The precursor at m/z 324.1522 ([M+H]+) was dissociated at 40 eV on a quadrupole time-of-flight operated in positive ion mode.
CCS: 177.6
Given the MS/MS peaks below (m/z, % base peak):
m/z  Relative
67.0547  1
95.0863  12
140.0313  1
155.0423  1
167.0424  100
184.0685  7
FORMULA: C16H19F2N3O2
GROUPS: amide; alcohol; benzene ring; imidazole; aryl fluoride
SMILES: O=C(NCc1nc2c(F)c(F)ccc2[nH]1)C(O)C1CCCCC1
